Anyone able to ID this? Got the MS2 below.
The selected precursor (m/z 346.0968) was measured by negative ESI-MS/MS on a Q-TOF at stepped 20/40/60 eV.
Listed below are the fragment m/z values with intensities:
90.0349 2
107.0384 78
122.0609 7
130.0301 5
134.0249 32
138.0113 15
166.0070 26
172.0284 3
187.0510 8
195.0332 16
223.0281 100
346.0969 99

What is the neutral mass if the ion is [M-H]-? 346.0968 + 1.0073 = 347.1041 Da.
Accurate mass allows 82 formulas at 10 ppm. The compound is C17H18ClN3O3 (+1.2 ppm, 10 rings plus double bonds).
Assign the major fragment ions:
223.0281 C10H8ClN2O2-, loss of C7H9NO
195.0332 C9H8ClN2O-, loss of C8H9NO2
187.0510 C10H7N2O2-, loss of C7H10ClNO
166.0070 C8H5ClNO-, loss of C9H12N2O2
138.0113 C7H5ClN-, loss of C10H12N2O3
134.0249 C7H4NO2-, loss of C10H13ClN2O
122.0609 C7H8NO-, loss of C10H9ClN2O2
Fragment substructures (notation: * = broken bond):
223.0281 *C(=O)CNc1cc(C(=O)NC)ccc1Cl
195.0332 *CNc1cc(C(=O)NC)ccc1Cl
187.0510 *C(=O)CNc1cc(C(=O)NC)ccc1*
166.0070 *c1cc(C(=O)NC)ccc1Cl
Final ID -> c1(NC(=O)CNc2cc(C(=O)NC)ccc2Cl)ccccc1OC | C17H18ClN3O3
